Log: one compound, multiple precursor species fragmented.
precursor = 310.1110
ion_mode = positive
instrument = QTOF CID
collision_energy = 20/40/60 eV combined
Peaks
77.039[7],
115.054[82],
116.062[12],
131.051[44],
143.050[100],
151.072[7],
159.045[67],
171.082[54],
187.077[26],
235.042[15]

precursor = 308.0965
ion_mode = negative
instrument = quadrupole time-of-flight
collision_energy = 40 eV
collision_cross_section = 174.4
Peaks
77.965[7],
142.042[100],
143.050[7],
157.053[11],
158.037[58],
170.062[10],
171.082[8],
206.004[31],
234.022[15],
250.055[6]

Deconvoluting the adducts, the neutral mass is 309.1037 from 310.1110 as [M+H]+, 309.1038 from 308.0965 as [M-H]-.
formula: C15H19NO4S
fragments: from the [M+H]+ precursor, 235.042 C12H11O3S+; 143.050 C10H7O+; 116.062 C9H8+; 115.054 C9H7+; 77.039 C6H5+
smiles: CCOc1ccc(S(=O)(=O)NCC(C)O)c2ccccc12
